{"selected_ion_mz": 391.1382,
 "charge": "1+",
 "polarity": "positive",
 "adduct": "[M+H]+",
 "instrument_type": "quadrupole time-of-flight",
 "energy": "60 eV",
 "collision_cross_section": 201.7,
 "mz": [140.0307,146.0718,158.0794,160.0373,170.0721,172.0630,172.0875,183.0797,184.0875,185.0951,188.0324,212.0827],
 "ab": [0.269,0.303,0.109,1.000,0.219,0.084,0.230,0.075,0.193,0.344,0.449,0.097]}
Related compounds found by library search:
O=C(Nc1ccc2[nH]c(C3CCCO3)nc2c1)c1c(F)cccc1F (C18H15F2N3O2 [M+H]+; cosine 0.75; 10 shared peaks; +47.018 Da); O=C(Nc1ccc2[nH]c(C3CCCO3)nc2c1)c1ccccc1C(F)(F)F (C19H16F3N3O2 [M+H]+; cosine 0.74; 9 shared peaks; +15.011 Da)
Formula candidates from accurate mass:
C19H17F3N4O2 (+1.4 ppm), C11H24FN4O8P (-1.7 ppm), C17H19FN6O2S (+9.0 ppm); 144 CHNOPSFCl formulas within 10 ppm
What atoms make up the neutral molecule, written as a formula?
C19H17F3N4O2
Formula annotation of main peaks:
188.0324 C8H5F3NO+; 160.0373 C7H5F3N+; 146.0718 C8H8N3+
Rings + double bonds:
12
Structural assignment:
Cc1ncc(C(F)(F)F)cc1C(=O)Nc1ccc2[nH]c(C3CCCO3)nc2c1
